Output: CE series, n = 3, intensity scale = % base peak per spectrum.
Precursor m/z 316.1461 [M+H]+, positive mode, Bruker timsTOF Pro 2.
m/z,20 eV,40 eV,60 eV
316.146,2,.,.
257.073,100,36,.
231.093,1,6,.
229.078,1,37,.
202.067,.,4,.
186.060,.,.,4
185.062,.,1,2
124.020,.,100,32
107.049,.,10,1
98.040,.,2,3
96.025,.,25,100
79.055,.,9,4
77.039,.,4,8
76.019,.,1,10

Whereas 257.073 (C14H10FN2O2+) is the most intense fragment under gentle conditions, 96.025 (C5H3FN+) prevails under harsh ones.
FRAGMENTS: 257.073 C14H10FN2O2+; 229.078 C13H10FN2O+; 124.020 C6H3FNO+; 96.025 C5H3FN+; 76.019 C5H2N+
FORMULA: C17H18FN3O2
SMILES: c1cc(C)c(C(=O)NC(C)C)cc1NC(=O)c1cncc(F)c1
